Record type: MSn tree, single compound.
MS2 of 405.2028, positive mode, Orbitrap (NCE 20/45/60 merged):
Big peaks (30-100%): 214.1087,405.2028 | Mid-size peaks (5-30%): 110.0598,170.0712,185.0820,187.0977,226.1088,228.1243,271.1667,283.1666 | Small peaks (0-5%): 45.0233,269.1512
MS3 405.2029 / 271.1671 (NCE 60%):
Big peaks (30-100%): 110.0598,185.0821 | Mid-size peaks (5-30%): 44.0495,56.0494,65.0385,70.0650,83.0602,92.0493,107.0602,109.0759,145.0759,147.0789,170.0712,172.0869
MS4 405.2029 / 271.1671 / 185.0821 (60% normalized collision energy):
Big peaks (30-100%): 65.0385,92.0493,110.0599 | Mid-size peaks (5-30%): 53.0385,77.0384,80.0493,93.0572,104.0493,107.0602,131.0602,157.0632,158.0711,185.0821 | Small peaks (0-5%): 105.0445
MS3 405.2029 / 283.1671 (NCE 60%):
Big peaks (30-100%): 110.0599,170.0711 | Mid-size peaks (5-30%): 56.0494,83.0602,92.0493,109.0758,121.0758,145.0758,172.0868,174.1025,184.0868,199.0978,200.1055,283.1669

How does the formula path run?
C22H25N6O2+, minus C8H6O2 gives C14H19N6+, minus C4H10N2 gives C10H9N4+
C22H25N6O2+, minus C7H6O2 gives C15H19N6+
Adduct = [M+H]+
Formula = C22H24N6O2
Smiles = c1cccc(OCC(=O)N2CCN(c3ccc(Nc4cc(C)ccn4)nn3)CC2)c1
